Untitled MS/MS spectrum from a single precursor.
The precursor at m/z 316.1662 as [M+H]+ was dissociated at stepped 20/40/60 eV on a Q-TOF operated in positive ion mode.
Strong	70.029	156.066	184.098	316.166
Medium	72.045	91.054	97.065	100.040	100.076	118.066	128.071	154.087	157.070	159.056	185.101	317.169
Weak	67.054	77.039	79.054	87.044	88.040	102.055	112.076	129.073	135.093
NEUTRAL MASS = 315.1583
PRECURSOR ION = C17H22N3O3+
FRAGMENTS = 159.056 C9H7N2O+; 128.071 C6H10NO2+; 118.066 C8H8N+; 97.065 C6H9O+; 70.029 C3H4NO+
FORMULA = C17H21N3O3
RDBE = 9
GROUPS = aniline nitrogen, benzene ring, morpholine
NAME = 4-[3-(4-methylphenyl)-1,2,4-oxadiazol-5-yl]-1,9-dioxa-4-azaspiro[5.5]undecane
SMILES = Cc1ccc(-c2noc(N3CCOC4(CCOCC4)C3)n2)cc1
